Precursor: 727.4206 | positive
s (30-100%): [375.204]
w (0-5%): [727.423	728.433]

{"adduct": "[2M+Na]+", "formula": "C22H28N2O2", "fragments": "375.204 C22H28N2NaO2+", "instrument": "Bruker timsTOF Pro 2", "collision_energy": "20/40/60 eV combined", "ccs": "278.2"}
